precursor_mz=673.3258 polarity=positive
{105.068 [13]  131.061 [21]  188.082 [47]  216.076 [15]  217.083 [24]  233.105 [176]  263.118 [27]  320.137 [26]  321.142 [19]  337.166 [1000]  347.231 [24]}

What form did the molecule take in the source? [2M+H]+. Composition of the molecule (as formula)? C19H20N4O2. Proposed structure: CC(c1ccccc1)N(CC(N)=O)C(=O)Cc1c[nH]c2ncccc12. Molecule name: 2-{N-[(1R)-1-phenylethyl]-2-{1H-pyrrolo[2,3-b]pyridin-3-yl}acetamido}acetamide. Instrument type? Bruker timsTOF Pro 2. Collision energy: 40 eV. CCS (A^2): 255.4.
